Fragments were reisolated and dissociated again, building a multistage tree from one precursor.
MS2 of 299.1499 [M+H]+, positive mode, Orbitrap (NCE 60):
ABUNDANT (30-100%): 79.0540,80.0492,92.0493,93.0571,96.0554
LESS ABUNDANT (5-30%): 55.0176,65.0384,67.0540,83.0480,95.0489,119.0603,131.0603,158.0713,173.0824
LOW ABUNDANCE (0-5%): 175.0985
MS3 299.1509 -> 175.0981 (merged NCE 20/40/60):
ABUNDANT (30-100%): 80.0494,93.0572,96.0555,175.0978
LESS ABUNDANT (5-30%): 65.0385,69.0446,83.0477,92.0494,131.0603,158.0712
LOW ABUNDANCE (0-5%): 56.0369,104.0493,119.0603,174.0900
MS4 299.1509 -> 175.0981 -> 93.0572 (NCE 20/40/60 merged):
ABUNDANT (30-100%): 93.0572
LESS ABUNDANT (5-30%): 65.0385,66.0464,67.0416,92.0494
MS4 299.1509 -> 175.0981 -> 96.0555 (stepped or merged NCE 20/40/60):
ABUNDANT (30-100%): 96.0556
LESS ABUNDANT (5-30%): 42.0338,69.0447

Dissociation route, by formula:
C16H19N4O2+ -(C7H8O2)-> C9H11N4+ -(C3H4N3)-> C6H7N+
C16H19N4O2+ -(C7H8O2)-> C9H11N4+ -(C5H5N)-> C4H6N3+
So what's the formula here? C16H18N4O2. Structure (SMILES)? C1CC2(CO1)CC2C(=O)Nc1cnn(Cc2ccncc2)c1.
